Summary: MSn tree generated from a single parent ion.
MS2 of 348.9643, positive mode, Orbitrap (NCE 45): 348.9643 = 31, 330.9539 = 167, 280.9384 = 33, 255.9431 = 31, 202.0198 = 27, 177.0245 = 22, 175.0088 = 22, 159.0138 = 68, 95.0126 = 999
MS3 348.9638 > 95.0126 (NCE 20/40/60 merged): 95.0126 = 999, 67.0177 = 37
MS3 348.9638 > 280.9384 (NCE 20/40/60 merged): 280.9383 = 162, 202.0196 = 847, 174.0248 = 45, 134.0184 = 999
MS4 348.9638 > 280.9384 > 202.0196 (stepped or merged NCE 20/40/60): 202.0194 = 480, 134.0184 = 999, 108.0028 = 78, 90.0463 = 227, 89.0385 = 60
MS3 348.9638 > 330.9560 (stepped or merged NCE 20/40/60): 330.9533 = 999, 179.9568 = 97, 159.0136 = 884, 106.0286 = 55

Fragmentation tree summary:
C14H10BrN2O2S+ -(C9H7BrN2S)-> C5H3O2+
C14H10BrN2O2S+ -(C4H4O)-> C10H6BrN2OS+ -(Br)-> C10H6N2OS+
C14H10BrN2O2S+ -(H2O)-> C14H8BrN2OS+
Question: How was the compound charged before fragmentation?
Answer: [M+H]+
Question: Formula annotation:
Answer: C14H9BrN2O2S
Question: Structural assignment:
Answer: O=C(Nc1nc(-c2ccc(Br)cc2)cs1)c1ccco1
